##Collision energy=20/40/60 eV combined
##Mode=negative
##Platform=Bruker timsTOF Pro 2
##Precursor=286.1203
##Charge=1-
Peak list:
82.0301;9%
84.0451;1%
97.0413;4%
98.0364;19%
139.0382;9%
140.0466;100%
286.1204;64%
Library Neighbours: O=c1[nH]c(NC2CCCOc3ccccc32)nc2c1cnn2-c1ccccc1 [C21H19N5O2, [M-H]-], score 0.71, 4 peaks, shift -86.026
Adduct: [M-H]-
Candidate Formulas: C15H17N3O3 (+2.0 ppm), C15H20ClF2N (+8.2 ppm), C10H23F2N3S2 (-8.9 ppm), C9H22ClN3O5 (+9.7 ppm); 28 CHNOPSFCl formulas within 10 ppm
Formula: C15H17N3O3
Smiles: c1ccc2c(c1)CC(CO)(NC(=O)Nc1cc(C)on1)C2
Name: 1-[2-(hydroxymethyl)-2,3-dihydro-1H-inden-2-yl]-3-(5-methyl-1,2-oxazol-3-yl)urea
